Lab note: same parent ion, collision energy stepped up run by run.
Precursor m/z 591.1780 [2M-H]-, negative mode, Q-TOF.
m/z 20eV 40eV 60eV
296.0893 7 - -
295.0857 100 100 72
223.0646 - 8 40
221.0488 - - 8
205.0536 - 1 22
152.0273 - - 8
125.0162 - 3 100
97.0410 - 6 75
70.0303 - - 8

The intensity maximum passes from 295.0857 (C14H16ClN2O3-) at low energy to 125.0162 (C7H6Cl-) at high energy.
{"formula": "C14H17ClN2O3", "smiles": "O=C(O)CCN1CCN(Cc2ccc(Cl)cc2)C(=O)C1"}
